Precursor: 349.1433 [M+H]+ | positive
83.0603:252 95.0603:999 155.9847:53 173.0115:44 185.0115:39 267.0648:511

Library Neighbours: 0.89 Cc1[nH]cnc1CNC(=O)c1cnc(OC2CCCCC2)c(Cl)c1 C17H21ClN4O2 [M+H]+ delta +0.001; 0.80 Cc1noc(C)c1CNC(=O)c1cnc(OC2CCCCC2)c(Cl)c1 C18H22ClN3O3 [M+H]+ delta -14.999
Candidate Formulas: C17H21ClN4O2 (+2.1 ppm), C15H17F5N4 (-3.8 ppm), C9H25ClN6O4S (+3.9 ppm); 40 CHNOPSFCl formulas within 5 ppm
Formula: C17H21ClN4O2
Precursor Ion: C17H22ClN4O2+
Fragments: 267.0648 C11H12ClN4O2+; 185.0115 C7H6ClN2O2+; 173.0115 C6H6ClN2O2+; 155.9847 C6H3ClNO2+; 95.0603 C5H7N2+; 83.0603 C4H7N2+
Smiles: Cc1[nH]ncc1CNC(=O)c1cnc(OC2CCCCC2)c(Cl)c1
Instrument: Orbitrap ID-X
Collision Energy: NCE 30%
